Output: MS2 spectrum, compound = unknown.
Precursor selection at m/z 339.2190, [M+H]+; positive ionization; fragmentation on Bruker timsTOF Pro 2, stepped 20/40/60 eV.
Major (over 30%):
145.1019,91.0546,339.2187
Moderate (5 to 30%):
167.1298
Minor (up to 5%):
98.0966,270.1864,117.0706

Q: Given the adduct [M+H]+, what is the neutral mass? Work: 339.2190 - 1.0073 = 338.2117 Da.
Elemental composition C20H26N4O (+3.1 ppm, RDBE 10), picked from 23 formulas within 10 ppm.
Fragment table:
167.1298 C8H15N4+, loss of C12H12O
145.1019 C11H13+, loss of C9H14N4O
91.0546 C7H7+, loss of C13H20N4O
Cleavage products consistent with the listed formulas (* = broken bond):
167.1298 *N1CCCC(Cn2cncn2)C1
145.1019 *C1(c2ccccc2)CCCC1
Pretty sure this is O=C(N1CCCC(Cn2cncn2)C1)C1(c2ccccc2)CCCC1 - formula checks out as C20H26N4O.
